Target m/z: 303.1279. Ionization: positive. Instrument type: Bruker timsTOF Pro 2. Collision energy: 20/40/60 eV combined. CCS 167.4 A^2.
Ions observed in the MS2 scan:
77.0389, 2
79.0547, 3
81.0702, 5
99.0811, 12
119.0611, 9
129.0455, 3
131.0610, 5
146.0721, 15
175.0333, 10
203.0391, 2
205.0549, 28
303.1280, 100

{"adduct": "[M+H]+", "formula": "C15H18N4OS", "smiles": "Cn1c2ccccc2n2c(SCC3CCCCO3)nnc12"}
